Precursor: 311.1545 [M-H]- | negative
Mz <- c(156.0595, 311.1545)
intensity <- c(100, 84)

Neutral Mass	312.1620
Candidate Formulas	C14H24N4O2S (-0.7 ppm), C12H26FN2O4P (+1.1 ppm), C22H20N2 (-2.8 ppm), C16H25ClN2O2 (+4.2 ppm), C15H25N2O3P (+4.8 ppm); 14 CHNOPSFCl formulas within 5 ppm
Formula	C14H24N4O2S
Fragments	156.0595 C6H10N3S-
Smiles	CC1(C)CC(NC(=O)Nc2nnc(C(C)(C)C)s2)CCO1
Instrument	Orbitrap ID-X
Collision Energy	NCE 20%
